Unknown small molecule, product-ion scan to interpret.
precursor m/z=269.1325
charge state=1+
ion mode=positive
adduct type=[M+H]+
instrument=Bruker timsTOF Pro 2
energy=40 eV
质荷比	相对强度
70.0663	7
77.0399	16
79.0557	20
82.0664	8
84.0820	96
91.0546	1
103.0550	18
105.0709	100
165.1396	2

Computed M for [M+H]+: 269.1325 - 1.0073 = 268.1252
Accurate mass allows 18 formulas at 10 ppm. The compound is C13H20N2O2S (+2.5 ppm, 5 rings plus double bonds).
The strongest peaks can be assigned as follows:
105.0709 C8H9+, loss of C5H12N2O2S
103.0550 C8H7+, loss of C5H14N2O2S
84.0820 C5H10N+, loss of C8H11NO2S
82.0664 C5H8N+, loss of C8H13NO2S
77.0399 C6H5+, loss of C7H16N2O2S; phenyl
70.0663 C4H8N+, loss of C9H13NO2S; pyrrolinium (proline/pyrrolidine immonium)
Formula C13H20N2O2S - structure Cc1ccc(C)c(S(=O)(=O)NCC2CCCN2)c1.
